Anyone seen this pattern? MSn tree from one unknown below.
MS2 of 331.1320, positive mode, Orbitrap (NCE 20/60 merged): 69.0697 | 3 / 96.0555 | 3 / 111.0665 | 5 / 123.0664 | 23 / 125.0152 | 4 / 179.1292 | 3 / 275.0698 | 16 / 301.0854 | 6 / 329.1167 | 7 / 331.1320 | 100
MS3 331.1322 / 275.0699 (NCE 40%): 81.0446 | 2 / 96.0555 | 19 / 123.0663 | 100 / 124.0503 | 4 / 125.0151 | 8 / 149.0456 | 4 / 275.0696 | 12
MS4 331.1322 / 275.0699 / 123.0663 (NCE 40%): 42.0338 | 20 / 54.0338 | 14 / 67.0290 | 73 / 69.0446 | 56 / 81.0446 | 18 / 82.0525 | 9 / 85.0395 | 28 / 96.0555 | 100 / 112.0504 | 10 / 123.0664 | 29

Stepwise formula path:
C17H20ClN4O+, minus C4H8 gives C13H12ClN4O+, minus C8H5ClO gives C5H7N4+
{"adduct": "[M+H]+", "formula": "C17H19ClN4O", "smiles": "O=C(Cc1ccc(Cl)cc1)Nc1cnc(N2CCCCC2)nc1", "name": "2-(4-CHLOROPHENYL)-N-[2-(PIPERIDIN-1-YL)PYRIMIDIN-5-YL]ACETAMIDE"}
